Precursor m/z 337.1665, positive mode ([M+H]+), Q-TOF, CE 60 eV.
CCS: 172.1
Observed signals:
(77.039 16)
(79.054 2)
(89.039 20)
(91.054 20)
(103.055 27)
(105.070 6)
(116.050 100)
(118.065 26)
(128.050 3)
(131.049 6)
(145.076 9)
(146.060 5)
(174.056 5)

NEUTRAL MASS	336.1586
PRECURSOR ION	C19H21N4O2+
FORMULA	C19H20N4O2
SMILES	CN(Cc1cccc(C#N)c1)C(=O)NCCc1cccc(C(N)=O)c1
NAME	3-[2-({[(3-cyanophenyl)methyl](methyl)carbamoyl}amino)ethyl]benzamide
